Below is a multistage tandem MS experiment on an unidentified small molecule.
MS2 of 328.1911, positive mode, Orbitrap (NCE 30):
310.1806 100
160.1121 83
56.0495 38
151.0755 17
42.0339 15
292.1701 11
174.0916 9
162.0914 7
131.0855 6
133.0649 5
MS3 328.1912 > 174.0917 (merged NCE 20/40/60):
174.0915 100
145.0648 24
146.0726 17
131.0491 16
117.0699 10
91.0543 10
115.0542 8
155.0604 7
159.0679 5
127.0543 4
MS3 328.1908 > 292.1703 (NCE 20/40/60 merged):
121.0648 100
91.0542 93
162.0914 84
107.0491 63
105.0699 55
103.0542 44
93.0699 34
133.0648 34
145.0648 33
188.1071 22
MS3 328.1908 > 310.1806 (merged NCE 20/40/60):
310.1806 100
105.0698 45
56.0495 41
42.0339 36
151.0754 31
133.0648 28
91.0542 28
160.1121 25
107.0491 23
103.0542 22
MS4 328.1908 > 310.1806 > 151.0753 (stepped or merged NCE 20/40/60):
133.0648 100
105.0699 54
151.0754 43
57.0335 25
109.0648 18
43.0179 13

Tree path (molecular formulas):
C20H26NO3+ -(C9H14O2)-> C11H12NO+
C20H26NO3+ -(H4O2)-> C20H22NO+
C20H26NO3+ -(H2O)-> C20H24NO2+ -(C11H13N)-> C9H11O2+
Which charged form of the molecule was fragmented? [M+H]+. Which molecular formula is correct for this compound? C20H25NO3. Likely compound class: Piperidines / Phenylpiperidines. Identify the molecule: Traxoprodil. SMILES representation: CC(C(O)c1ccc(O)cc1)N1CCC(O)(c2ccccc2)CC1.
